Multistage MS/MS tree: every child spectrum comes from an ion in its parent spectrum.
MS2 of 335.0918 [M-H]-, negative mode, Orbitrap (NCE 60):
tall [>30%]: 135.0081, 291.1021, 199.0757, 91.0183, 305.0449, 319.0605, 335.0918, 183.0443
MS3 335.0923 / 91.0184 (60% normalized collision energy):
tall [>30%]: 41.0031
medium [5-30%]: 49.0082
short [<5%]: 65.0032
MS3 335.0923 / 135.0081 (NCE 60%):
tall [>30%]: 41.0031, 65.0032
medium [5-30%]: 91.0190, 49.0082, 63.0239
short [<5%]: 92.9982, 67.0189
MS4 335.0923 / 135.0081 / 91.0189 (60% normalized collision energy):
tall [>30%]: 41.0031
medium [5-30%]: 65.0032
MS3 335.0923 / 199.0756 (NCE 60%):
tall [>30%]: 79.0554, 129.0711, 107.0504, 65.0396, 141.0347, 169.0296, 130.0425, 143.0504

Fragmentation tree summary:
C20H15O5-, minus C14H12O4 gives C6H3O-
{"formula": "C20H16O5", "class": "Phenylpropanoids and polyketides / Isoflavonoids", "name": "Glabrone", "smiles": "CC1(C)C=Cc2c(ccc(-c3coc4cc(O)ccc4c3=O)c2O)O1", "reported_from": "Glycyrrhiza glabra, Glycyrrhiza uralensis, Glycyrrhiza inflata"}
